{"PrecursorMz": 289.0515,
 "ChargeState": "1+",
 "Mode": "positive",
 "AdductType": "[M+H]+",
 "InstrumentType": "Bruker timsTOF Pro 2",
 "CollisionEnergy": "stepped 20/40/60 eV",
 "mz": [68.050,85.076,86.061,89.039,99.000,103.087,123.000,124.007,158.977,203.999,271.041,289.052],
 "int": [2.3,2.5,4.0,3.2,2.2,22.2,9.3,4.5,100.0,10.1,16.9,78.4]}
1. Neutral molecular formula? C12H14Cl2N2O2
2. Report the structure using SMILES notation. O=C(Cc1c(Cl)cccc1Cl)NC1CNCC1O
